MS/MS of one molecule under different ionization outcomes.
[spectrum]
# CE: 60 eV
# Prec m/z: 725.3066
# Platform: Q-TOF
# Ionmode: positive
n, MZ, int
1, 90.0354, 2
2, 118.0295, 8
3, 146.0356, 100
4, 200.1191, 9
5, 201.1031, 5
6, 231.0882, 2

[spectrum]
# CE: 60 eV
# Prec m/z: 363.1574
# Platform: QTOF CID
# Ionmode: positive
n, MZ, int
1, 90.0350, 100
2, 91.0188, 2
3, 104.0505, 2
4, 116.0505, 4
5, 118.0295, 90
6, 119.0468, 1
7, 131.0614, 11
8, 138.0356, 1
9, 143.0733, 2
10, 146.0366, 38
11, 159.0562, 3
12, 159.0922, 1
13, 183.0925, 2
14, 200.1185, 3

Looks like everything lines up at 362.1497 from 725.3066 as [2M+H]+, 362.1501 from 363.1574 as [M+H]+ neutral.
- Molecular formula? C19H18N6O2
- Determine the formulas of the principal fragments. from the [2M+H]+ precursor, 201.1031 C12H13N2O+; 200.1191 C12H14N3+; 146.0356 C7H4N3O+; 118.0295 C7H4NO+
- Annotation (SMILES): N(C(=O)CCCNC(=O)c1ccc2[nH]nnc2c1)c1ccc(CC#N)cc1
